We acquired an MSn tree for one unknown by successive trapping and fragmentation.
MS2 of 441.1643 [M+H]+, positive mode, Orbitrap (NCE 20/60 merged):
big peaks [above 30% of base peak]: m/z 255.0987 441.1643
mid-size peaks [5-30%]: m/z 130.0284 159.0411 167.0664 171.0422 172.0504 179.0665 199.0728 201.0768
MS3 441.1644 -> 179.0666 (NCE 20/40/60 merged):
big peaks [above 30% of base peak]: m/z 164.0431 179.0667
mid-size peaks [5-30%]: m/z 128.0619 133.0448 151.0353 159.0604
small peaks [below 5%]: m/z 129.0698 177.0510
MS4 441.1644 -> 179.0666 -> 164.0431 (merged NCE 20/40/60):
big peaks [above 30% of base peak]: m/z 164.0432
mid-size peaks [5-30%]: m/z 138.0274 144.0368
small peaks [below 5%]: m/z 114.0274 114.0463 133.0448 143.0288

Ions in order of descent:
C22H20F3N6O+ -(C11H11FN6O)-> C11H9F2+ -(CH3)-> C10H6F2+
Q: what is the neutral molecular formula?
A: C22H19F3N6O
Q: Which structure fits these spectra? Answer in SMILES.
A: Cn1c(-c2n[nH]c(=O)c3ccccc23)nnc1N1CCC(c2ccc(C(F)(F)F)cc2)C1
